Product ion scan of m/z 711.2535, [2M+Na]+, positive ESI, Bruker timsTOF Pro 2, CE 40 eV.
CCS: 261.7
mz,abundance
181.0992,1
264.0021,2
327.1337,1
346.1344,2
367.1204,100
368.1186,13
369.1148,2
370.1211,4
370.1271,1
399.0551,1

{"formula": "C17H20N4O2S", "precursor_ion": "C34H40N8NaO4S2+", "groups": "amide; methoxy; benzene ring; piperazine", "smiles": "COc1ccc(C(=O)N2CCN(c3nc(C4CC4)ns3)CC2)cc1"}
